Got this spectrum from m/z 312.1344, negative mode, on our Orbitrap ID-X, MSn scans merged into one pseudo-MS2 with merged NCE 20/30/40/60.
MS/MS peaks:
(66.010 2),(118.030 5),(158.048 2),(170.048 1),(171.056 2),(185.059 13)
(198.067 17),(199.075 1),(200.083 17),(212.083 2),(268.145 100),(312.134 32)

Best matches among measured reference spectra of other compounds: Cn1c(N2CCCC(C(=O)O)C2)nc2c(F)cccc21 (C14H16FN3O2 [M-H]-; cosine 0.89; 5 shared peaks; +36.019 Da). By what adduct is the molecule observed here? [M-H]-. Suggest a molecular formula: C17H19N3O3. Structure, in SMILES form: C1CCN(c2cc(-c3ccc(OC)cc3)ncn2)CC1C(=O)O.
